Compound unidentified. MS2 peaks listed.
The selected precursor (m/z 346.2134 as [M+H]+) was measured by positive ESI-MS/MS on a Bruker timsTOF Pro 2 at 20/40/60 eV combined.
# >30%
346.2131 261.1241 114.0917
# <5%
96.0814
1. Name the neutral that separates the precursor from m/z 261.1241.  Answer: C5H11N
2. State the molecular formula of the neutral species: C19H27N3O3
3. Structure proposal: O=C(CN1CCC(O)CC1)Nc1ccccc1C(=O)NC1CCCC1
4. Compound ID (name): N-cyclopentyl-2-[2-(4-hydroxypiperidin-1-yl)acetamido]benzamide
